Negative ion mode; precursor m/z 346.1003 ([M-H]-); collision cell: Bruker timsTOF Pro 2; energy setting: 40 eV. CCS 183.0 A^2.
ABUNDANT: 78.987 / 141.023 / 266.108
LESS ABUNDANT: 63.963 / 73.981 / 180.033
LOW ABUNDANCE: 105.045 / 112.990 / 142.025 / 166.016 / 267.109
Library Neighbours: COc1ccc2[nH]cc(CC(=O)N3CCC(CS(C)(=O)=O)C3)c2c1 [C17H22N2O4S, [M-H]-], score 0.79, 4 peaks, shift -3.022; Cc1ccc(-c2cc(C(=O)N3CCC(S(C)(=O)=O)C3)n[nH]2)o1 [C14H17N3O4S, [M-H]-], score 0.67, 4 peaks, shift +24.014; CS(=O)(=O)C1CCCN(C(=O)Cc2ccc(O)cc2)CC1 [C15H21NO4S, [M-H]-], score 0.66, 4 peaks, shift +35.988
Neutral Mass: 347.1070
Formula: C14H22ClN3O3S
Smiles: CCC(CC)(CNC(=O)c1[nH]nc(C2CC2)c1Cl)S(C)(=O)=O
